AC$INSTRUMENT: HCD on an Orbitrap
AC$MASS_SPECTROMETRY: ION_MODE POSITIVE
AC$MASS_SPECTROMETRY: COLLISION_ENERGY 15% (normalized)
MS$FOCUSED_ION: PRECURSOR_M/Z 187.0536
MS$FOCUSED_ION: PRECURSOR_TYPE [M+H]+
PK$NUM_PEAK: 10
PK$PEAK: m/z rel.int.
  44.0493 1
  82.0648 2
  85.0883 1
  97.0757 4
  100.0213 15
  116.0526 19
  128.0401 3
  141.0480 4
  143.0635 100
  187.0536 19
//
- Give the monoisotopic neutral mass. 186.0463
- Which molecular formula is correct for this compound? C7H10N2O2S
- What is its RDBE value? 4
- Which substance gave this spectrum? 2-(dimethylamino)-2-(1,3-thiazol-4-yl)acetic acid
- Structure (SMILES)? CN(C)C(C(=O)O)c1cscn1
